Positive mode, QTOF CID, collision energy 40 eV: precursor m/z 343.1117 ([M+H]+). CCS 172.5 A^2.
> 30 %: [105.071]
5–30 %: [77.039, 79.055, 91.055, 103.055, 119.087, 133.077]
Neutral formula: C18H18N2O3S
Give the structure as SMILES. Cc1ccc(-c2noc(CS(=O)(=O)Cc3cccc(C)c3)n2)cc1
